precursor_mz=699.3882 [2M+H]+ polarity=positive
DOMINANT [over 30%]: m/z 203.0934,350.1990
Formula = C20H23N5O
Smiles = CC(C)c1nnc2ccc(NC(=O)N(C)C3CCc4ccccc43)cn12
Instrument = Bruker timsTOF Pro 2
Collision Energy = 20/40/60 eV combined
Ccs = 295.6
